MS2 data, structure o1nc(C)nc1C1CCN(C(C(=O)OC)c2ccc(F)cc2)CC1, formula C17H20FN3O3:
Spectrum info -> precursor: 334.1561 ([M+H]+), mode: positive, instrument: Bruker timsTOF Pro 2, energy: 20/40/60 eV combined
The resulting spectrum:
91.055[5];95.030[5];96.037[2];109.045[31];111.061[3];123.024[9];139.056[100];166.098[2];167.051[35];274.136[6];334.157[47]
Ion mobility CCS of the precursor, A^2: 175.4
